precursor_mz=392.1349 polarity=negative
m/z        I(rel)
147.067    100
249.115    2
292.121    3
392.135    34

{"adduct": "[M-H]-", "formula": "C18H18F3N5O2", "smiles": "Cc1cc2nccc(NC(=O)NCc3ccc(COCC(F)(F)F)cc3)n2n1", "instrument": "Bruker timsTOF Pro 2", "collision_energy": "20 eV", "ccs": "197.8"}
